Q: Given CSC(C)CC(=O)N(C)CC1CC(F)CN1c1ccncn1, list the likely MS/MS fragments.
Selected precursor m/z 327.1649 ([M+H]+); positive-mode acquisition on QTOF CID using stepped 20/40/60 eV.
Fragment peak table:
strong (>30%): 160.087 180.094 279.162 327.165
medium (5-30%): 75.027 96.081 191.130 211.136
Collision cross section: 171.0
